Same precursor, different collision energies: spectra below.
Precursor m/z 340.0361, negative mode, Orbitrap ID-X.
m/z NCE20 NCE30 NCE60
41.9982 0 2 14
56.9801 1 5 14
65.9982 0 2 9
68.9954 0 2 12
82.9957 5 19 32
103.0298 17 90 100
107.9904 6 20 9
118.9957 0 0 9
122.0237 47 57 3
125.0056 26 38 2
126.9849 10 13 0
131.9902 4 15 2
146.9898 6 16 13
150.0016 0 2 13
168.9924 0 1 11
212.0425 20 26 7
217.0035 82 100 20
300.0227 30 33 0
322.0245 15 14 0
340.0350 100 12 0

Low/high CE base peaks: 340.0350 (C14H9F3N3O2S-) / 103.0298 (C6H3N2-).
{"adduct": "[M-H]-", "fragments": "322.0245 C14H7F3N3OS-; 300.0227 C14H7FN3O2S-; 217.0035 C8H4F3N2S-; 150.0016 C7H4NOS-; 125.0056 C6H5OS-; 103.0298 C6H3N2-; 82.9957 C4H3S-; 68.9954 CF3-", "formula": "C14H10F3N3O2S", "smiles": "O=C(NN=C(CC(=O)c1cccs1)C(F)(F)F)c1cccnc1"}
